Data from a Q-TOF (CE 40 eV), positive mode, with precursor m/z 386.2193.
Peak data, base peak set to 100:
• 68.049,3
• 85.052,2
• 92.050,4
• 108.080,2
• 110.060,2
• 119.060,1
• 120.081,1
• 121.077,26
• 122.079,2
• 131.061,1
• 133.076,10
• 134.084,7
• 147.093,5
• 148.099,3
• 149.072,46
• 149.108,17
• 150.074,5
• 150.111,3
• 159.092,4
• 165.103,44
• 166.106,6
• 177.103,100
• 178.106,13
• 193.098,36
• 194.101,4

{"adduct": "[M+H]+", "precursor_ion": "C20H28N5O3+", "formula": "C20H27N5O3", "smiles": "C1(C)Cc2c(nn(C)c2C(=O)NCc2cccnc2N2CCOCC2)C(C)O1"}
